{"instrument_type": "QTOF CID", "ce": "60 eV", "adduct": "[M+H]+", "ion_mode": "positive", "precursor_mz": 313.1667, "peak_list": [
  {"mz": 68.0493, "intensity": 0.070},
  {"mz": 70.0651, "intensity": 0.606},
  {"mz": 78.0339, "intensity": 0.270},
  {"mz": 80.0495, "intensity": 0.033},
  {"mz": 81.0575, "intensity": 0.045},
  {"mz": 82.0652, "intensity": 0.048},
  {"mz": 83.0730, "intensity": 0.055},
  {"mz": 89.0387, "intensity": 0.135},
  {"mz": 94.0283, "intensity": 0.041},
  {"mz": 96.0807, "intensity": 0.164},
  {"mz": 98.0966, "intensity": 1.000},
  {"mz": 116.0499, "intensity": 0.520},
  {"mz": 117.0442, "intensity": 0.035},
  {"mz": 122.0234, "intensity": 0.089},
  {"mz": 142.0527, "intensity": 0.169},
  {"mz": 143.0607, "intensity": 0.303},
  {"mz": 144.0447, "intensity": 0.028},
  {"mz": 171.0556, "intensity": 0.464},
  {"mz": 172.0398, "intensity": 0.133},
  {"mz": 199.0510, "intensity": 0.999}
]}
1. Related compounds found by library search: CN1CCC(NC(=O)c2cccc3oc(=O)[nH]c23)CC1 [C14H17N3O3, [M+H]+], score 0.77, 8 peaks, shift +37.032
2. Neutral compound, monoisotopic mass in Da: 312.1586
3. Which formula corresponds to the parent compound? C17H20N4O2
4. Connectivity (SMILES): N1(C)CCCC(NC(=O)c2cccnc2Oc2cccnc2)C1
5. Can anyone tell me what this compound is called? N-(1-methylpiperidin-3-yl)-2-(pyridin-3-yloxy)pyridine-3-carboxamide
